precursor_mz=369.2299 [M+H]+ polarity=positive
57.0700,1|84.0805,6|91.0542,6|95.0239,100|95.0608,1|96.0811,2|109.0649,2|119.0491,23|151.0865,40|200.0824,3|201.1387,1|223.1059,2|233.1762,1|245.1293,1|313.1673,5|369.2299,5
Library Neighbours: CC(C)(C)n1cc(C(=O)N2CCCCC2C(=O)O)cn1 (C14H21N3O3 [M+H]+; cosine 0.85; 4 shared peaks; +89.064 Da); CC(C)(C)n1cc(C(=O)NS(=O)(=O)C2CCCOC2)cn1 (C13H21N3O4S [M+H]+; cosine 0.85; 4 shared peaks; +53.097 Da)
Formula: C21H28N4O2
Groups: amide; benzene ring; piperidine; pyrazole
Smiles: Cc1ccccc1C(=O)NC1CCN(C(=O)c2cnn(C(C)(C)C)c2)CC1
Name: N-[1-(1-tert-butyl-1H-pyrazole-4-carbonyl)piperidin-4-yl]-2-methylbenzamide
Instrument: Orbitrap ID-X
Collision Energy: merged NCE 20/30/60
